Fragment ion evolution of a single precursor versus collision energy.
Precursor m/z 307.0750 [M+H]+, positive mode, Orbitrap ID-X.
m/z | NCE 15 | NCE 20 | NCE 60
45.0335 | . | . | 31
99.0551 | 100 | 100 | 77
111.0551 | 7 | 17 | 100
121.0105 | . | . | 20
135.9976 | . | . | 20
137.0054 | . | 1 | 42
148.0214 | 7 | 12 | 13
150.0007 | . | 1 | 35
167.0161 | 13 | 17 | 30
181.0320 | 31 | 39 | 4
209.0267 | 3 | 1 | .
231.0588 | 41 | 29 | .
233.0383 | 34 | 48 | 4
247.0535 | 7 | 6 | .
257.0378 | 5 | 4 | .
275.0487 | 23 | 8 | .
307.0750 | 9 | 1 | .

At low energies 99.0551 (C4H7N2O+) dominates the spectrum; 111.0551 (C5H7N2O+) does so at high energies.
For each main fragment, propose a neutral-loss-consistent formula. 275.0487 C13H11N2O3S+, 233.0383 C11H9N2O2S+, 231.0588 C12H11N2OS+, 181.0320 C9H9O2S+, 167.0161 C8H7O2S+, 148.0214 C8H6NS+, 137.0054 C7H5OS+, 135.9976 C7H4OS+
Suggest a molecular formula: C14H14N2O4S
Best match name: methyl 2-({2-[(5-methyl-3-isoxazolyl)amino]-2-oxoethyl}sulfanyl)benzoate
Structure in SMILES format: C(=O)(OC)c1ccccc1SCC(=O)Nc1cc(C)on1
